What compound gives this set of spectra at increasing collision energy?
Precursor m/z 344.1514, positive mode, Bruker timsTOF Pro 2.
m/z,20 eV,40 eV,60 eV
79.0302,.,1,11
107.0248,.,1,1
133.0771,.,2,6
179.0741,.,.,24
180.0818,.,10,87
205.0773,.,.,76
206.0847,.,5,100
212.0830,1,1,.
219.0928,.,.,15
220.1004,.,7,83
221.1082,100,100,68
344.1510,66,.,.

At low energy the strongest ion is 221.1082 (C15H13N2+), but at high energy 206.0847 (C14H10N2+) outgrows it.
ADDUCT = [M+H]+
FRAGMENTS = 221.1082 C15H13N2+, 220.1004 C15H12N2+, 219.0928 C15H11N2+, 206.0847 C14H10N2+, 205.0773 C14H9N2+, 79.0302 C4H3N2+
FORMULA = C20H17N5O
SMILES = Cn1c(C(NC(=O)c2cnccn2)c2ccccc2)nc2ccccc21
